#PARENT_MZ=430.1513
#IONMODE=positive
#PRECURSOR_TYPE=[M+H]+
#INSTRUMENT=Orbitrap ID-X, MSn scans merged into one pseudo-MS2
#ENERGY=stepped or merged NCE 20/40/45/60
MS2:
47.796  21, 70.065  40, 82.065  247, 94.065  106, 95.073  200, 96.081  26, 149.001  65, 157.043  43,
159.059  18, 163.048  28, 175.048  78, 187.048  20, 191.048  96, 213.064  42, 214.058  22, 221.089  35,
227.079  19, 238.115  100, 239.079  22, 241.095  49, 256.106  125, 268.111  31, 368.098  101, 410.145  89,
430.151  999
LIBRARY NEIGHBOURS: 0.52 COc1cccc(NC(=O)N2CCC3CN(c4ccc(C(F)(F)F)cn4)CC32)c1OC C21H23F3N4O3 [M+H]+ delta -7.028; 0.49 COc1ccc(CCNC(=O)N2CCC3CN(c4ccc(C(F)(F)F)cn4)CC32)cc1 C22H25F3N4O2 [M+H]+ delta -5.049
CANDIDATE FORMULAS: C18H22F3N5O2S (-1.4 ppm), C15H29ClN3O7P (+2.0 ppm), C14H26Cl2FN7O3 (-4.2 ppm); 93 CHNOPSFCl formulas within 5 ppm
FORMULA: C18H22F3N5O2S
DIAGNOSTIC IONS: 70.065 = pyrrolinium (proline/pyrrolidine immonium)
RDBE: 9
SMILES: CC(C)n1cnc(S(=O)(=O)N2CCC3CN(c4ccc(C(F)(F)F)cn4)CC32)c1
